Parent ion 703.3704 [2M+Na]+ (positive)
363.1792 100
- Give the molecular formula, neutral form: C19H24N4O2
- Instrument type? Bruker timsTOF Pro 2
- CE: stepped 20/40/60 eV
- CCS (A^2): 256.1
